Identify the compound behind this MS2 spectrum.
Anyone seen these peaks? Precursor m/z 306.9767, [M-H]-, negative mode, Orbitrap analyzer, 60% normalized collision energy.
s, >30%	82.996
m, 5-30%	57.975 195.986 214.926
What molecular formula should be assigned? C13H9ClN2OS2. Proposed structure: Cc1cc2sc(NC(=O)c3cccs3)nc2cc1Cl.
